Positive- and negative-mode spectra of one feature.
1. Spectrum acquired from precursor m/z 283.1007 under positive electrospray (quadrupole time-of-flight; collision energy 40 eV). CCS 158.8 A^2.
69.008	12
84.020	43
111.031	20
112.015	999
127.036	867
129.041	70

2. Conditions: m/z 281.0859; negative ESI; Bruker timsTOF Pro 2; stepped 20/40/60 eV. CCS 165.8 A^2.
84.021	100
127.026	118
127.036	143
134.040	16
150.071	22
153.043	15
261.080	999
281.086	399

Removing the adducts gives 282.0934 from 283.1007 as [M+H]+, 282.0932 from 281.0859 as [M-H]-.
1. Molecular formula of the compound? C12H12F2N4O2
2. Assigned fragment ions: from the [M+H]+ precursor, 129.041 C3H5N4O2+, 127.036 C7H5F2+, 112.015 C3H2N3O2+, 84.020 C2H2N3O+
3. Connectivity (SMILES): CC(Cc1c(F)cccc1F)NC(=O)c1nc(=O)[nH][nH]1
